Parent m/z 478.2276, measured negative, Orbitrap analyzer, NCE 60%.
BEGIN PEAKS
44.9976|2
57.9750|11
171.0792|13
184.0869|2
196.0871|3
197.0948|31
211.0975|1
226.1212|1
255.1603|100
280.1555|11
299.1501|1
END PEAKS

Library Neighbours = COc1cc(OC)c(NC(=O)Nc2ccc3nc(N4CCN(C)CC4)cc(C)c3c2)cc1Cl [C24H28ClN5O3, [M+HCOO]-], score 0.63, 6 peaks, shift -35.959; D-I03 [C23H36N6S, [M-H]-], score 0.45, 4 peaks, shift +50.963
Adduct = [M+HCOO]-
Formula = C25H31N5S
Fragments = 255.1603 C15H19N4-; 57.9750 CNS-
Name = 3-[4-METHYL-2-(4-METHYLPIPERAZIN-1-YL)QUINOLIN-6-YL]-1-[2-(3-METHYLPHENYL)ETHYL]THIOUREA
Smiles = Cc1cccc(CCNC(=S)Nc2ccc3nc(N4CCN(C)CC4)cc(C)c3c2)c1
